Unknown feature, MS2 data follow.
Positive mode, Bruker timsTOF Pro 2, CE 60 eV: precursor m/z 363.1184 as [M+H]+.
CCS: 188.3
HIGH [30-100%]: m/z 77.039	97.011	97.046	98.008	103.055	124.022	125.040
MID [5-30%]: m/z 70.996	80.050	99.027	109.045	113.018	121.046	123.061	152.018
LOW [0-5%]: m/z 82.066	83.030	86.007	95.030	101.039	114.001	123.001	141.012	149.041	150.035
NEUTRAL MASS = 362.1100
FRAGMENTS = 124.022 C6H6NS+; 109.045 C7H6F+; 97.046 C6H6F+
FORMULA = C18H19FN2O3S
RDBE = 10
SMILES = CCOC(=O)CC(NC(=O)c1scnc1C1CC1)c1ccc(F)cc1
NAME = ethyl 3-[(4-cyclopropyl-1,3-thiazol-5-yl)formamido]-3-(4-fluorophenyl)propanoate
